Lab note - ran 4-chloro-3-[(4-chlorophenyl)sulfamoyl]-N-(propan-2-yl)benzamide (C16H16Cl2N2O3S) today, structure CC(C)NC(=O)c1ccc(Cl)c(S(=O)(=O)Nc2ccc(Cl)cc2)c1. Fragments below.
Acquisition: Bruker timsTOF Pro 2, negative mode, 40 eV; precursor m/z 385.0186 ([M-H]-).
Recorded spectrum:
{125.0040/0.225,126.0118/1.000 C6H5ClN-,200.0275/0.398,243.0330/0.174,285.0809/0.288,321.0569/0.226,349.0431/0.310 C16H14ClN2O3S-,385.0219/0.327 C16H15Cl2N2O3S-}
Ion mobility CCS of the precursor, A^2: 181.8
